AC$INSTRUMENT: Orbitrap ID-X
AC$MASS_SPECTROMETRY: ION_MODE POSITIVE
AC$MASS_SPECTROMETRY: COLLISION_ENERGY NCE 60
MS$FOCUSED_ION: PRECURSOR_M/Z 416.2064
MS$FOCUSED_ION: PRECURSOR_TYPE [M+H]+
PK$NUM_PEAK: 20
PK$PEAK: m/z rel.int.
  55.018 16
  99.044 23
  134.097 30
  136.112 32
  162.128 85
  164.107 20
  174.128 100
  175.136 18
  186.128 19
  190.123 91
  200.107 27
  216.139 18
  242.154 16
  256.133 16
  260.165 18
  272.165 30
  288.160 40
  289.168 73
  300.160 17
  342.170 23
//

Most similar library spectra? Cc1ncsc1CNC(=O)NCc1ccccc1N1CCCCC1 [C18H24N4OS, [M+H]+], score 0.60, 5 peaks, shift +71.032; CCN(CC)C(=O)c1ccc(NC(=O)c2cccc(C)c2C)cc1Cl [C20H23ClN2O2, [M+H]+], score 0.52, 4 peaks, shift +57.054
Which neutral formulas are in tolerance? C23H29NO6 (-0.9 ppm), C17H38NO4PS2 (+2.7 ppm), C16H35ClN3O5P (-2.8 ppm), C18H32F3NO4S (-3.1 ppm), C19H31ClFN5S (+4.5 ppm); 43 CHNOPSFCl formulas within 5 ppm
What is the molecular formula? C23H29NO6
Interpreted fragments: 289.168 C17H23NO3+, 288.160 C17H22NO3+, 190.123 C12H16NO+, 174.128 C12H16N+, 162.128 C11H16N+
Chemotaxonomic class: Azepanes
Biosynthetic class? Alkaloids / Ornithine alkaloids
Any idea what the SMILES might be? COC1=C(C)C(=O)OC12C(=O)C(C)=C1CCCCN3C(C4CC(C)C(=O)O4)CCC132
What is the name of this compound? Protostemotinine
Organisms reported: Stemona japonica, Stemona sessilifolia, Stemona kerrii, Stemona mairei
